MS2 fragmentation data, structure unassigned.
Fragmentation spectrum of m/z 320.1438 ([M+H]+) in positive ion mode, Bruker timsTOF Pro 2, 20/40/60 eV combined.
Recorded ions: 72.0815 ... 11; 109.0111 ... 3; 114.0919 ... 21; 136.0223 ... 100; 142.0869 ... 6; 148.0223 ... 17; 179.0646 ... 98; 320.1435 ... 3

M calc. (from [M+H]+): 320.1438 - 1.0073 = 319.1365 Da
We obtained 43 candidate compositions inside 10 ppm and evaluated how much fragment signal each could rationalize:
C13H22FN3O3S -0.2 ppm, 93%
C16H21N3O2S +3.4 ppm, 100%
C9H18FN9OS +8.2 ppm, 98%
On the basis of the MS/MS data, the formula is C16H21N3O2S (+3.4 ppm; 8 rings and double bonds).
Interpretation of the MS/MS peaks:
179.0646 C9H11N2S+, loss of C7H11NO2
148.0223 C8H6NS+, loss of C8H16N2O2
142.0869 C7H12NO2+, loss of C9H10N2S
136.0223 C7H6NS+, loss of C9H16N2O2
114.0919 C6H12NO+, loss of C10H10N2OS
72.0815 C4H10N+, loss of C12H12N2O2S; valine immonium
Suggested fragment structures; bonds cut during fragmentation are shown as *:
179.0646 *N(C)Cc1nc2ccccc2s1
148.0223 *Cc1nc2ccccc2s1
142.0869 *C(=O)C(NC(C)=O)C(C)C
136.0223 *c1nc2ccccc2s1
Structure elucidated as CC(=O)NC(C(=O)N(C)Cc1nc2ccccc2s1)C(C)C; its formula is C16H21N3O2S.
